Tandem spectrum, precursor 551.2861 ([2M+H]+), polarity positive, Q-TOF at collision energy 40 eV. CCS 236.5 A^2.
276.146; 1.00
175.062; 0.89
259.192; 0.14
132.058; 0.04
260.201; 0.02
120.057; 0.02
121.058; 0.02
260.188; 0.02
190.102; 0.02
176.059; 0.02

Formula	C13H17N5O2
Precursor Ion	C26H35N10O4+
Rdbe	8
Smiles	CC1COCCN1C(=O)NCc1nnc2ccccn12
Name	3-methyl-N-({[1,2,4]triazolo[4,3-a]pyridin-3-yl}methyl)morpholine-4-carboxamide
